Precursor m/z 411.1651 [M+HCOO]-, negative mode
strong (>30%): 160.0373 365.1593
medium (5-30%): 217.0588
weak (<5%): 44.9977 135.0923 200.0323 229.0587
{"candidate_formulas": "C14H27ClN4O5 (-0.3 ppm), C18H21F3N4O (+0.4 ppm), C15H27F5O2S (+4.7 ppm); 35 CHNOPSFCl formulas within 5 ppm", "formula": "C18H21F3N4O", "fragments": "365.1593 C18H20F3N4O-; 160.0373 C7H5F3N-", "neutral_losses": "CH2O2 (formic acid from the adduct) to 365.1593", "groups": "amide, tertiary amine, benzene ring, piperidine, pyrazole, trifluoromethyl", "smiles": "O=C(CN1CCCC(c2ccnn2C)C1)Nc1cccc(C(F)(F)F)c1", "instrument": "Orbitrap ID-X", "collision_energy": "stepped or merged NCE 15/20/60"}
